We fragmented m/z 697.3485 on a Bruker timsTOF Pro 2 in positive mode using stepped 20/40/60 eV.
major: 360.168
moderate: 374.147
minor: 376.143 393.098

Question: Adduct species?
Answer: [2M+Na]+
Question: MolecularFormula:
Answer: C20H23N3O2
